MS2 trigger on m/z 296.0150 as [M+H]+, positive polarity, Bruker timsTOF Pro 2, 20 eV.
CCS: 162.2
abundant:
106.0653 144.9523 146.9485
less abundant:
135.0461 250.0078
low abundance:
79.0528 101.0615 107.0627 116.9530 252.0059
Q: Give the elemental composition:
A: C13H10ClNO3S
Q: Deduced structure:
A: c1ccc(C(NC(=O)c2ccc(Cl)s2)C(=O)O)cc1
